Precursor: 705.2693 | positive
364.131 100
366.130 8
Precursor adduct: [2M+Na]+. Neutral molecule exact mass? 341.1409. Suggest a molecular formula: C15H23N3O4S. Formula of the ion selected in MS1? C30H46N6NaO8S2+. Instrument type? Bruker timsTOF Pro 2. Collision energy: 40 eV. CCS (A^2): 269.5.
